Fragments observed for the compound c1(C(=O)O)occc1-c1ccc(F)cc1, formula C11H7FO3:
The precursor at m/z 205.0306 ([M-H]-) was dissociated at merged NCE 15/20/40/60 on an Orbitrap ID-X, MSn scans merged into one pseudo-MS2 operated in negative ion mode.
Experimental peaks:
Strong (> 30 %) at m/z 41.0030	135.0249	161.0406 [C10H6FO-].
Medium (5–30 %) at m/z 133.0457 [C9H6F-].
Weak (≤ 5 %) at m/z 65.0031 [C4HO-]	113.0395 [C9H5-]	141.0344 [C10H5O-]	205.0305 [C11H6FO3-].
